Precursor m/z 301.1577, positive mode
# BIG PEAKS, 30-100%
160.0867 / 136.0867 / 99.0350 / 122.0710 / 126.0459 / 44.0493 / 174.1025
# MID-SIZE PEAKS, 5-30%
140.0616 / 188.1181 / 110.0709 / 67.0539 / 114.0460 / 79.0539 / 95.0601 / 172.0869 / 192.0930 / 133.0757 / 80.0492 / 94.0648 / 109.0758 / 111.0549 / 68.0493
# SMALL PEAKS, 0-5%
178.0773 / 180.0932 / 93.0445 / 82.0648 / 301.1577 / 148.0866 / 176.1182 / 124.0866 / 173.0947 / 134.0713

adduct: [M+H]+
neutral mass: 300.1499
formula: C15H17FN6
fragments: 160.0867 C9H10N3+; 136.0867 C7H10N3+; 126.0459 C5H5FN3+; 122.0710 C6H8N3+; 99.0350 C4H4FN2+
smiles: n1cncc(F)c1N1CC2CN(c3nccc(C)n3)CC2C1
instrument: Orbitrap ID-X
collision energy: 60% (normalized)
